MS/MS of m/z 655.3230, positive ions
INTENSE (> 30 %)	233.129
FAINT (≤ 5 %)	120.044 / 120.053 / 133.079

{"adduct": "[2M+H]+", "formula": "C18H21N3O3", "smiles": "c1ncc(C)cc1C(=O)N1CC(OC)CC1COc1cccnc1", "name": "3-[(2S,4R)-4-methoxy-2-[(pyridin-3-yloxy)methyl]pyrrolidine-1-carbonyl]-5-methylpyridine", "instrument": "Bruker timsTOF Pro 2", "collision_energy": "60 eV", "ccs": "247.9"}
